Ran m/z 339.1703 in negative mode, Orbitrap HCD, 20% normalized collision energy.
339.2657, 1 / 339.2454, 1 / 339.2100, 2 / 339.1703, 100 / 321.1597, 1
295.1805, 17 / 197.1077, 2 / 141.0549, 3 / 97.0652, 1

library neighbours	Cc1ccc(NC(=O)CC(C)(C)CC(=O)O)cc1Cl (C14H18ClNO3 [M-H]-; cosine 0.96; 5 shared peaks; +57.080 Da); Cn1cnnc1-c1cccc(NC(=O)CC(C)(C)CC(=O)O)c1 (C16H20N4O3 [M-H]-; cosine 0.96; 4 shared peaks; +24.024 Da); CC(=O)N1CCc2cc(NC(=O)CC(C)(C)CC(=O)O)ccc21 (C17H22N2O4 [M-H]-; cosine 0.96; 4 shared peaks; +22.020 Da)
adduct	[M-H]-
formula	C20H24N2O3
fragments	295.1805 C19H23N2O-, 141.0549 C7H9O3-
neutral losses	CO2 (carbon dioxide) to 295.1805
smiles	CC(C)(CC(=O)O)CC(=O)Nc1cccc(CCc2ccncc2)c1
